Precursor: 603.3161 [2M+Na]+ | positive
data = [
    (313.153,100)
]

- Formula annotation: C16H22N2O3
- Calculated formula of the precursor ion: C32H44N4NaO6+
- Assign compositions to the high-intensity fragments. 313.153 C16H22N2NaO3+
- Instrument: Bruker timsTOF Pro 2
- Collision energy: 40 eV
- Collision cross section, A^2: 238.5
